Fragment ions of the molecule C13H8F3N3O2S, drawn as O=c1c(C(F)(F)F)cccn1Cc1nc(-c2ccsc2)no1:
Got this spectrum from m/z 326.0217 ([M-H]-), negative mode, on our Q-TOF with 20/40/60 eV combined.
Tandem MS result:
326.021 / 8; 197.016 / 3; 190.012 / 71; 162.017 / 100; 154.009 / 2; 142.011 / 20; 114.016 / 6; 94.009 / 5
